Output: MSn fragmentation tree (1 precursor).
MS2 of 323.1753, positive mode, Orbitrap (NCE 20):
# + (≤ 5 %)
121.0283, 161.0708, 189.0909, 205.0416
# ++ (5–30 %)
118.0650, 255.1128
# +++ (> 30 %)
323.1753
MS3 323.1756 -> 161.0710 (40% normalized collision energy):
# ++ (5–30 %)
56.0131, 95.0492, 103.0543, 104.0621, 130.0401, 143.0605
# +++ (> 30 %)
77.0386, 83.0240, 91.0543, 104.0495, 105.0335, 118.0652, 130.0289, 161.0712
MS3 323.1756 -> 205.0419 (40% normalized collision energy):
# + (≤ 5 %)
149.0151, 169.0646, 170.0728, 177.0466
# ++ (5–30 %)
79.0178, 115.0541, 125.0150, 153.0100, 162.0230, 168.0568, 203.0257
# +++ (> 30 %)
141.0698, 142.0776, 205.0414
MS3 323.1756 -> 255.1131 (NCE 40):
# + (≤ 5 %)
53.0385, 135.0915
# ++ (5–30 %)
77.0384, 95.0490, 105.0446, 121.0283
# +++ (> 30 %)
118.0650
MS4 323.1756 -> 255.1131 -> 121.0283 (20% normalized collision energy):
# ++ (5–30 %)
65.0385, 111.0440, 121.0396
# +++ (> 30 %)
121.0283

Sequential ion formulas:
C20H23N2O2+ -(C11H14O)-> C9H9N2O+
C20H23N2O2+ -(C5H8)-> C15H15N2O2+ -(C8H10N2)-> C7H5O2+
Adduct: [M+H]+
Formula: C20H22N2O2
Smiles: CC(=NNC(=O)c1ccc(OC2CCCC2)cc1)c1ccccc1
